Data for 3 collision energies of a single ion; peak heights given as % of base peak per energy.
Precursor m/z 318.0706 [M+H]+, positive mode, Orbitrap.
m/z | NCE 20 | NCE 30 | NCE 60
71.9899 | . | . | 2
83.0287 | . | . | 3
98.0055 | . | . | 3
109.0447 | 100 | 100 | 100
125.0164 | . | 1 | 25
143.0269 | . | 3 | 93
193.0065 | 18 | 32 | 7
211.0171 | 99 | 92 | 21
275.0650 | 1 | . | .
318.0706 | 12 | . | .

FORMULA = C15H12FN3O2S
SMILES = Cc1cn2c(=O)c(C(=O)NCc3ccc(F)cc3)cnc2s1
